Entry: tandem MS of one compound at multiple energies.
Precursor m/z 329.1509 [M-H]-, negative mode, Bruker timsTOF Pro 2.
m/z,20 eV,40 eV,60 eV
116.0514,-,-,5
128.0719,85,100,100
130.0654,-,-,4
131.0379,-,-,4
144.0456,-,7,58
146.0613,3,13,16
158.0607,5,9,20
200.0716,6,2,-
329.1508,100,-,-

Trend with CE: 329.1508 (C18H21N2O4-) dominant early, 128.0719 (C6H10NO2-) dominant late.
FORMULA	C18H22N2O4
SMILES	O=C1Nc2ccccc2CC1CCC(=O)N1CCCCC1C(=O)O
